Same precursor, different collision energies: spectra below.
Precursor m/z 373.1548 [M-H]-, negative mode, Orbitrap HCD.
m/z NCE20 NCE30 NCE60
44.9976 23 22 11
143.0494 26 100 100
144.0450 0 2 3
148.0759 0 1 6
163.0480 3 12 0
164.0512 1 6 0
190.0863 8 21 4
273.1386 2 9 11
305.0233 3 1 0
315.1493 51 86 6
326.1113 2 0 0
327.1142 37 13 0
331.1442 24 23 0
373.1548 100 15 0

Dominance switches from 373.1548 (C23H21N2O3-) to 143.0494 (C10H7O-) across the collision energy range.
Main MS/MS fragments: 331.1442 C21H19N2O2-, 327.1142 C21H15N2O2-, 315.1493 C21H19N2O-, 273.1386 C19H17N2-, 190.0863 C11H12NO2-, 143.0494 C10H7O-. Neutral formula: C23H22N2O3. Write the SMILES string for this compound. CC(=O)N1CCCc2ccc(NC(=O)COc3ccc4ccccc4c3)cc21.
